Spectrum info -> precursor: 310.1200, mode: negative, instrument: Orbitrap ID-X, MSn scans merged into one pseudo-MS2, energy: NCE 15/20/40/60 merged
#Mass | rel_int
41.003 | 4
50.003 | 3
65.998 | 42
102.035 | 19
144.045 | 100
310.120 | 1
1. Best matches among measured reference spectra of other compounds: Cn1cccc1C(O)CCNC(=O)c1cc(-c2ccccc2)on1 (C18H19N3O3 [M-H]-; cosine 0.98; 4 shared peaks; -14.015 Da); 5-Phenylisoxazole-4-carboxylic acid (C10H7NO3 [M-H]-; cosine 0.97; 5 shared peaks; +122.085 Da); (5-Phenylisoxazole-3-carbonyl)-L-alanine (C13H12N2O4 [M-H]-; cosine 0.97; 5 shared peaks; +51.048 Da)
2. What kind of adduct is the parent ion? [M-H]-
3. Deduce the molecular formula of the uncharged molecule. C17H17N3O3
4. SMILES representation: Cc1noc(C)c1CC(=O)NCc1cc(-c2ccccc2)on1
